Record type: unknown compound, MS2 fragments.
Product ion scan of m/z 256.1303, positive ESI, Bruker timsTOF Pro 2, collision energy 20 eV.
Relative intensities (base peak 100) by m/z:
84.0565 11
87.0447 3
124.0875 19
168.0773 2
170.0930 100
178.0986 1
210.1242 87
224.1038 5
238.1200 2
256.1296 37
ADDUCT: [M+H]+
FORMULA: C11H17N3O4
SMILES: COCCC(=O)Nc1cnn(C(C)(C)C(=O)O)c1
